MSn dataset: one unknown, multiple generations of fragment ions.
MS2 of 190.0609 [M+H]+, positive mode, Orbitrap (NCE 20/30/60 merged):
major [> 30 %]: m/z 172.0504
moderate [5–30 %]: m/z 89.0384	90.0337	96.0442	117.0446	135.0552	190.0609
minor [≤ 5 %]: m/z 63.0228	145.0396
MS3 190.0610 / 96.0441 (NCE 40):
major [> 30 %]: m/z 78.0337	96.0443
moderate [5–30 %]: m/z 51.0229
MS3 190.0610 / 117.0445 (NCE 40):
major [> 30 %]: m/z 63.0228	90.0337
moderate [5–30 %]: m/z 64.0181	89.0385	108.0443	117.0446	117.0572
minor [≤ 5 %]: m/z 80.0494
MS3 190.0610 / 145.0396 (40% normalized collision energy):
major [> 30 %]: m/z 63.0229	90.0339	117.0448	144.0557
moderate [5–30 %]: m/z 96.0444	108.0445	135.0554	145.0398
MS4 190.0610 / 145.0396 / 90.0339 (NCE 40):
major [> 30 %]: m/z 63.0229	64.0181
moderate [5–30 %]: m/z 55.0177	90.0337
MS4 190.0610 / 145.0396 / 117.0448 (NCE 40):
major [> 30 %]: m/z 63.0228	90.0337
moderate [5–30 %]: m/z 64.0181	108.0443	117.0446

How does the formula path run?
C9H8N3O2+, minus C4H2N2O gives C5H6NO+
C9H8N3O2+, minus CH3NO gives C8H5N2O+, minus C2HNO gives C6H4N+
C9H8N3O2+, minus CH3NO gives C8H5N2O+, minus CO gives C7H5N2+
formula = C9H7N3O2
smiles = O=C(O)c1cccnc1-n1cccn1
